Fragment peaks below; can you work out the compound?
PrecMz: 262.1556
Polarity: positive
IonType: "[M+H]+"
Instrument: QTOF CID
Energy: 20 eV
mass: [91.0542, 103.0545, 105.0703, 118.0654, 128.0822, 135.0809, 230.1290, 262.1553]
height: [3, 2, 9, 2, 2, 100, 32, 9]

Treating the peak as [M+H]+ leaves a neutral of 262.1556 - 1.0073 = 261.1483 Da.
Within 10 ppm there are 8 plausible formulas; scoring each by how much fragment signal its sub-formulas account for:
C11H20FN3O3 -2.1 ppm, 22%
C14H19N3O2 +2.3 ppm, 100%
C9H20ClN7 +5.6 ppm, 67%
C7H16FN9O +8.2 ppm, 100%
Result: C14H19N3O2 (+2.3 ppm, RDBE 7). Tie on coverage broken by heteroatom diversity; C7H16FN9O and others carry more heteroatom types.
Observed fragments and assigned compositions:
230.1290 C13H16N3O+, loss of methanol (CH4O)
135.0809 C9H11O+, loss of C5H9N3O
105.0703 C8H9+, loss of C6H11N3O2
Candidate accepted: COCc1ccc(CNc2nnc(C(C)C)o2)cc1, C14H19N3O2.
